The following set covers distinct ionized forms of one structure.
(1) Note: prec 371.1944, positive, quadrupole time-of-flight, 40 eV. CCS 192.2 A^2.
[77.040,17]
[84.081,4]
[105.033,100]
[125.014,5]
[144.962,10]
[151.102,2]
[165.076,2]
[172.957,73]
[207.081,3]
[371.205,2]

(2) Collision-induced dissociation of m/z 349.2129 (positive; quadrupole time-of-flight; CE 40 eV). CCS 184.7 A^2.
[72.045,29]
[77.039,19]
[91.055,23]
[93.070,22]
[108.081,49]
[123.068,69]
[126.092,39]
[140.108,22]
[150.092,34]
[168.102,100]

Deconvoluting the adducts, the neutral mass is 348.2052 from 371.1944 as [M+Na]+, 348.2056 from 349.2129 as [M+H]+.
Top-ranked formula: C19H28N2O4
Formula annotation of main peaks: from the [M+Na]+ precursor, 105.033 C7H5O+; 84.081 C5H10N+; 77.040 C6H5+
Candidate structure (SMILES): CCOC1CC(NC(=O)N2CCOC(c3ccc(C)o3)C2)C12CCC2
